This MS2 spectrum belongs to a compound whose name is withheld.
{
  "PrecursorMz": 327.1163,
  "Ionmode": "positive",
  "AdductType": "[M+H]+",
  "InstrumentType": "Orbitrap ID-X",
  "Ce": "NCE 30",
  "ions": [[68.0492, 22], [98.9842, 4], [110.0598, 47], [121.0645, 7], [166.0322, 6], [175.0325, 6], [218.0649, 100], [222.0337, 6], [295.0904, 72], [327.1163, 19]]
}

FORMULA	C13H13F3N6O
SMILES	c1c(C(F)(F)F)nc2ncnn2c1N(C)Cc1c(C)noc1C
